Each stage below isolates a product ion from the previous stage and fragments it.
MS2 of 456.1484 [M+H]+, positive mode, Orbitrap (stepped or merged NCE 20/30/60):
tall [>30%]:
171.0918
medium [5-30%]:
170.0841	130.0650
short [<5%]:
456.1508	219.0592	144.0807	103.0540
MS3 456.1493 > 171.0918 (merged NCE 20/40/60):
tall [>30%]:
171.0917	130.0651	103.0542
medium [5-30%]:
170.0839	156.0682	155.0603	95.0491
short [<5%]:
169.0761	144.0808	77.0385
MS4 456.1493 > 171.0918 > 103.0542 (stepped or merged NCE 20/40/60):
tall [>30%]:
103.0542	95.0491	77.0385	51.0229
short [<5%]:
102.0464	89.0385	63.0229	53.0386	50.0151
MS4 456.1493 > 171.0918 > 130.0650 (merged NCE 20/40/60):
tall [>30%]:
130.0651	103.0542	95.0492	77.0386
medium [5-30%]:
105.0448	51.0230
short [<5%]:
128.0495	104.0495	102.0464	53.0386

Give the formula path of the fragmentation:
C25H22N5O2S+ -(C14H11N3O2S)-> C11H11N2+ -(C2H3N)-> C9H8N+
Q: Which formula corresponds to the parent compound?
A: C25H21N5O2S
Q: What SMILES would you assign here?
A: Cn1ccnc1C(NC(=O)c1cnc2sc(Cc3ccccc3)cn2c1=O)c1ccccc1
